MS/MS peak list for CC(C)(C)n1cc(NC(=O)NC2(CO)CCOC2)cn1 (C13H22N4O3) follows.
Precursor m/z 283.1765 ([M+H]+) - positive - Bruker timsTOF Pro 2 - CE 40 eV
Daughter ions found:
```text
110.035 | 100 C4H4N3O+
83.049 | 9 C5H7O+
118.087 | 9 C5H12NO2+
101.060 | 8 C5H9O2+
71.050 | 7 C4H7O+
84.056 | 5 C3H6N3+
127.062 | 4 C4H7N4O+
82.041 | 4 C3H4N3+
100.076 | 3 C5H10NO+
209.104 | 2 C9H13N4O2+
227.114 | 2 C9H15N4O3+
```
CCS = 173.4
